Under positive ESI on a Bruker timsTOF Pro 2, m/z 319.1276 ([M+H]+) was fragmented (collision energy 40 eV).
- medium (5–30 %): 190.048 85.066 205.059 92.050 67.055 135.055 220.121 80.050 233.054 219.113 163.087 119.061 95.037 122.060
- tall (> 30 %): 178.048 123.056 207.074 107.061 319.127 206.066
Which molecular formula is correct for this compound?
C14H17F3N2O3
Structure, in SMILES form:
O=C(NCc1ccncc1OCC(F)(F)F)C1CCCOC1
Which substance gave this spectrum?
N-{[3-(2,2,2-trifluoroethoxy)pyridin-4-yl]methyl}oxane-3-carboxamide
